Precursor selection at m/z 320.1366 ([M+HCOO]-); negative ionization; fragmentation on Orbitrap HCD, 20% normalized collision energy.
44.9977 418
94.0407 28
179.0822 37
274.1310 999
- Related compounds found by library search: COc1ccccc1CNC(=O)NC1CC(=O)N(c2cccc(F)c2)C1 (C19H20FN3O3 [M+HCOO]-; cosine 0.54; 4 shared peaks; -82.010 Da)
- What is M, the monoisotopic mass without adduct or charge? 275.1382
- Molecular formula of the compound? C13H17N5O2
- Annotated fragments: 274.1310 C13H16N5O2-; 179.0822 C9H11N2O2-
- Neutral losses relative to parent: CH2O2 (formic acid from the adduct) to 274.1310
- Structure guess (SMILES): C1C(c2nc(C)no2)CC(CNc2cnccn2)C1O
- Exam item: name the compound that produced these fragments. (1R,2R,4S)-4-(3-methyl-1,2,4-oxadiazol-5-yl)-2-{[(pyrazin-2-yl)amino]methyl}cyclopentan-1-ol
